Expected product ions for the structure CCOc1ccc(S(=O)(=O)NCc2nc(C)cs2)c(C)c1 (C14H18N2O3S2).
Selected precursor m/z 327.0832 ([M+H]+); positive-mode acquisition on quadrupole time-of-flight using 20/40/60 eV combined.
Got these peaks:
intense (>30%) at m/z 77.0387 [C6H5+], 107.0495 [C7H7O+], 112.0220 [C5H6NS+], 199.0433 [C9H11O3S+], 327.0838 [C14H19N2O3S2+].
moderate (5-30%) at m/z 72.0030, 79.0544 [C6H7+], 91.0544 [C7H7+], 123.0446, 135.0812 [C9H11O+], 151.0761, 190.9953, 310.0584 [C14H16NO3S2+].
faint (<5%) at m/z 70.9951, 114.0177, 248.1108.
Ion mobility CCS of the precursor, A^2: 176.4
